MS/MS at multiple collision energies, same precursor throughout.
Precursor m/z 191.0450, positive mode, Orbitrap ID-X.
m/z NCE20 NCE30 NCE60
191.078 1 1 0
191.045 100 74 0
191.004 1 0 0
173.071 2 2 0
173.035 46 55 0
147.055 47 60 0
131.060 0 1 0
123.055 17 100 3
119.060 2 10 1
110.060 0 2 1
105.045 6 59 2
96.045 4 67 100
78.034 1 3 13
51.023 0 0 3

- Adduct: [M+H]+
- Which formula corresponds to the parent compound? C9H6N2O3
- Proposed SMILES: O=C(O)c1cnc2ccccn2c1=O
